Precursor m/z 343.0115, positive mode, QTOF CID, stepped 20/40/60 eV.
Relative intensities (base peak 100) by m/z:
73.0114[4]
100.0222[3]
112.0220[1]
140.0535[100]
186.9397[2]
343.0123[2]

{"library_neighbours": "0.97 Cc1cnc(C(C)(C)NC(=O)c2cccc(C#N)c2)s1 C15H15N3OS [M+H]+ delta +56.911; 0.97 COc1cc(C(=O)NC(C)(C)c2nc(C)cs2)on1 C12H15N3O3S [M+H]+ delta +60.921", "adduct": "[M+H]+", "neutral_mass": "342.0038", "formula": "C13H15BrN2O2S", "precursor_ion": "C13H16BrN2O2S+", "smiles": "Cc1cnc(C(C)(C)NC(=O)c2oc(Br)cc2C)s1"}
